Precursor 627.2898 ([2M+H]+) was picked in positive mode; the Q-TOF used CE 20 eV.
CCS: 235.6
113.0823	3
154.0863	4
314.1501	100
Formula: C17H19N3O3
Precursor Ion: C34H39N6O6+
Smiles: CC(=O)N1CCCC(c2nc(-c3ccc4c(c3)CCO4)no2)C1
